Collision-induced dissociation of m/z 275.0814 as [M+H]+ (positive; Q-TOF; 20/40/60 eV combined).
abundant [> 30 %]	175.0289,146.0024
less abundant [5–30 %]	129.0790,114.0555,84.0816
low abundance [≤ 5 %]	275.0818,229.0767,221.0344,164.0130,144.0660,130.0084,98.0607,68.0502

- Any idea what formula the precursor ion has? C9H15N4O4S+
- Determine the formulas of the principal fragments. 221.0344 C5H9N4O4S+, 175.0289 C4H7N4O2S+, 146.0024 C3H4N3O2S+, 114.0555 C5H8NO2+, 84.0816 C5H10N+
- Seeing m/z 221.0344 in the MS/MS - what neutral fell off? C4H6
- Assigned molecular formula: C9H14N4O4S
- Annotated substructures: carboxylic acid; sulfonamide
- Molecular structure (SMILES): Cn1ncc(S(=O)(=O)N(CC(=O)O)CC2CC2)n1
